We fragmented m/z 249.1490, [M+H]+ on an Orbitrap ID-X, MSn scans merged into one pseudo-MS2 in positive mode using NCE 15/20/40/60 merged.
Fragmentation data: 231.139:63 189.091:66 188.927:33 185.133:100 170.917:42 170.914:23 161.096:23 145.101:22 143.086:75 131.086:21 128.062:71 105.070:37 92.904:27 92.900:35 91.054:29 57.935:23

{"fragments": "231.139 C15H19O2+; 189.091 C12H13O2+; 185.133 C14H17+; 143.086 C11H11+; 128.062 C10H8+", "neutral_losses": "H2O (water) to 231.139", "formula": "C15H20O3", "class": "Prenol lipids / Terpene lactones", "groups": "lactone; epoxide", "name": "Arteannuin B", "smiles": "C=C1C(=O)OC23C1CCC(C)C2CCC1(C)OC13", "main_family": "Asteraceae"}
